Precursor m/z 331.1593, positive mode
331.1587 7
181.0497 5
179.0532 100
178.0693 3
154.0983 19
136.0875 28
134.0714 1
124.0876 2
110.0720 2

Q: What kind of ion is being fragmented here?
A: [M+H]+
Q: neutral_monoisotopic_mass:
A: 330.1514
Q: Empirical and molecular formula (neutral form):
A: C17H22N4OS
Q: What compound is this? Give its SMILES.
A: Cc1nnc2n1CC(NC(=O)c1cc3c(s1)CCCCC3)CC2
Q: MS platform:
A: Bruker timsTOF Pro 2
Q: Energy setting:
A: 40 eV
Q: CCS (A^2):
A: 185.4
